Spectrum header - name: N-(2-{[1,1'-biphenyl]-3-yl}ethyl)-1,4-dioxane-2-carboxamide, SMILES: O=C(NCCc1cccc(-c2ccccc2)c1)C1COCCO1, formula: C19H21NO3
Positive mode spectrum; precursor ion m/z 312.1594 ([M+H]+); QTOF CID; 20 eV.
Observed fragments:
Abundant (> 30 %): 181.102 198.128 312.160
Less abundant (5–30 %): 87.044
Low abundance (≤ 5 %): 179.086
Ion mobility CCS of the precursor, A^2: 174.0
